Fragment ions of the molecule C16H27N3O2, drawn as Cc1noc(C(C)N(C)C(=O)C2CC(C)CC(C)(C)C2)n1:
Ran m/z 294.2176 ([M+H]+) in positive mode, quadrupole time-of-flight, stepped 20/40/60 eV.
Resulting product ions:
69.070 24
83.086 22
125.133 100
142.098 8
153.128 6
294.218 5
